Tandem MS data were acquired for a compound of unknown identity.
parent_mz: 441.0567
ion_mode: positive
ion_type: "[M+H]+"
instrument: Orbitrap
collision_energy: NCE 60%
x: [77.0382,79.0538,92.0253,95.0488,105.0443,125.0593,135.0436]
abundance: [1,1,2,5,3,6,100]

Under [M+H]+, neutral M equals 441.0567 - 1.0073 = 440.0494 Da.
Allowing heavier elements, C20H17BrN4O3 fits at +2.3 ppm (RDBE 14).
Peak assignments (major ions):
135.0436 C8H7O2+, loss of C12H11BrN4O; methylenedioxybenzyl or methoxybenzoyl
95.0488 C6H7O+, loss of C14H11BrN4O2
Assign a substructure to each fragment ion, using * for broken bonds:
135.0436 *C(=O)c1ccc(OC)cc1
95.0488 *Oc1ccc(*)cc1
Answer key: N-[(4-BROMOPHENYL)METHYL]-3-(4-METHOXYBENZAMIDO)PYRAZINE-2-CARBOXAMIDE (C20H17BrN4O3); SMILES COc1ccc(C(=O)Nc2nccnc2C(=O)NCc2ccc(Br)cc2)cc1
